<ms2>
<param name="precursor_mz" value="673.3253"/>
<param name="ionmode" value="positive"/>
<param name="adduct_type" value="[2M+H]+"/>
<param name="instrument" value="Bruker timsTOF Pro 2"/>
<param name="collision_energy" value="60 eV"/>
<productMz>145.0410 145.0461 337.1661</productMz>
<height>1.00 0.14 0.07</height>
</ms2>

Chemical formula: C19H20N4O2. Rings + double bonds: 12. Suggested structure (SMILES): COc1cccc(N2CCN(C(=O)c3ccc4[nH]cnc4c3)CC2)c1.
